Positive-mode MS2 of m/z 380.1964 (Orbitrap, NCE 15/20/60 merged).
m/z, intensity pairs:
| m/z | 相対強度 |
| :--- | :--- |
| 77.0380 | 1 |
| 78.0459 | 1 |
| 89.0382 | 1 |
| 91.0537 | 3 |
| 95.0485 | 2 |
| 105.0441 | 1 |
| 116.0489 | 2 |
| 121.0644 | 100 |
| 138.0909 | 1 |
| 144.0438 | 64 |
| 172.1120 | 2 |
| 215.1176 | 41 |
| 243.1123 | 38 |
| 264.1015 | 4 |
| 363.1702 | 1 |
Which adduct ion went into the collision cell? [M+H]+. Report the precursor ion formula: C22H26N3O3+. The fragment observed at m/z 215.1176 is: C13H15N2O+. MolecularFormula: C22H25N3O3. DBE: 12. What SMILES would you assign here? N(Cc1ccc(OC)cc1)C(=O)C(NC(=O)c1cc2ccccc2[nH]1)C(C)C. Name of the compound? EiM08-08769.
